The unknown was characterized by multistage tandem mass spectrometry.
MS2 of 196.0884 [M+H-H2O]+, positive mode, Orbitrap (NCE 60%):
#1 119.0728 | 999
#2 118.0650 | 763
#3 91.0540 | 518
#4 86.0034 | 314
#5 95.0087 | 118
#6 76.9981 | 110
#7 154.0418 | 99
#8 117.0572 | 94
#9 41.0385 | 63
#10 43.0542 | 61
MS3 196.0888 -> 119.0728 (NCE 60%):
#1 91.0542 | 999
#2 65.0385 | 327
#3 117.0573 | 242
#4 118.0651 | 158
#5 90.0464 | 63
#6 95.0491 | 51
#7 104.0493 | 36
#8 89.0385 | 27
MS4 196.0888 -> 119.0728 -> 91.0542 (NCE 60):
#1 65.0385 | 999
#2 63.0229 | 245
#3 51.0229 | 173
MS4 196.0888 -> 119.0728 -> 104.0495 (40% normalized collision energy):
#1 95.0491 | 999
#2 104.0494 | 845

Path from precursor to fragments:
C11H15ClN+ -(C3H6Cl)-> C8H9N+ -(CH2N)-> C7H7+
C11H15ClN+ -(C3H6Cl)-> C8H9N+ -(CH3)-> C7H6N+
Question: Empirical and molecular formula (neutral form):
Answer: C11H16ClNO
Question: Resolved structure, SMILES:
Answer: c1(C(O)CNC(C)C)ccccc1Cl
Question: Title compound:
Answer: Clorprenaline
